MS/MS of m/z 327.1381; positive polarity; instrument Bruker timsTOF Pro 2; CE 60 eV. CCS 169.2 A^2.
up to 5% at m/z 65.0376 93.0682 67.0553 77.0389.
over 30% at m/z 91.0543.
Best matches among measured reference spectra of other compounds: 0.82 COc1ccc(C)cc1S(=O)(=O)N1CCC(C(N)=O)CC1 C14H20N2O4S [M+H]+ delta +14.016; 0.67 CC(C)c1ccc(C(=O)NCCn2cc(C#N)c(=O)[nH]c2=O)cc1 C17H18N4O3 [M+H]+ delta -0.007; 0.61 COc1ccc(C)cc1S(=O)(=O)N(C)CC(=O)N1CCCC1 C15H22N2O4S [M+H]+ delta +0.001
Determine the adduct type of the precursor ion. [M+H]+
Theoretical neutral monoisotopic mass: 326.1300
Give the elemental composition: C15H22N2O4S
Seeing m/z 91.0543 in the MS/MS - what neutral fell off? C8H16N2O4S
Double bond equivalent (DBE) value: 6
Translate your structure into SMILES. NC(=O)CC(NS(=O)(=O)Cc1ccccc1)C1CCOCC1
